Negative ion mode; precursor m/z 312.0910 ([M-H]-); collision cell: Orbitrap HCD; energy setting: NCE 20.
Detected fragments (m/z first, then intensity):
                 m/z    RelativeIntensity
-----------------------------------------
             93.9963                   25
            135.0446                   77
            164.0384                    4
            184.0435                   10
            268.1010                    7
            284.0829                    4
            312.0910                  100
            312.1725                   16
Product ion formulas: 268.1010 C13H18NO3S-, 184.0435 C8H10NO2S-, 164.0384 C5H10NO3S-, 135.0446 C8H7O2-, 93.9963 CH4NO2S-. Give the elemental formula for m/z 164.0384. C5H10NO3S-. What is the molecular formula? C14H19NO5S. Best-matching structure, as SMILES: c1(C(=O)O)ccc(CCNS(=O)(=O)CC2CCCO2)cc1.
